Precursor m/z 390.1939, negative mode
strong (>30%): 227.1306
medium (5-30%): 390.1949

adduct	[M-H]-
neutral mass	391.2008
candidate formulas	C22H25N5O2 (+0.9 ppm), C14H26F5N5O2 (+1.3 ppm), C17H31FN3O4P (-6.2 ppm), C18H31ClFN3O3 (-6.7 ppm); 64 CHNOPSFCl formulas within 10 ppm
formula	C22H25N5O2
fragments	227.1306 C13H15N4-
smiles	O=C(NCc1cccc(CO)c1)N1CCCC(c2n[nH]c(-c3ccccc3)n2)C1
instrument	Bruker timsTOF Pro 2
collision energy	20 eV
ccs	193.7
